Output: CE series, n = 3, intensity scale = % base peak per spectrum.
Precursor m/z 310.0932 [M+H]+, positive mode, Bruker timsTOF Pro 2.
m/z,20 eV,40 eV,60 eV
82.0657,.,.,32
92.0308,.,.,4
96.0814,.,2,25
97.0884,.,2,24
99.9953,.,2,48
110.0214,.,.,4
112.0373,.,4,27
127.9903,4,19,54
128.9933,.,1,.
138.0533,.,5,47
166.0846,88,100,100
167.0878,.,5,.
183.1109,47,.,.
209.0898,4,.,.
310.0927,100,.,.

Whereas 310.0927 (C12H16ClF3N3O+) is the most intense fragment under gentle conditions, 166.0846 (C7H11F3N+) prevails under harsh ones.
Label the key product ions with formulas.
183.1109 C7H14F3N2+; 166.0846 C7H11F3N+; 138.0533 C5H7F3N+; 127.9903 C5H3ClNO+; 112.0373 C3H5F3N+; 99.9953 C4H3ClN+; 97.0884 C6H11N+; 96.0814 C6H10N+
Best-fit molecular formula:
C12H15ClF3N3O
Deduced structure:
CN1CC(NC(=O)c2cc(Cl)c[nH]2)CCC1C(F)(F)F
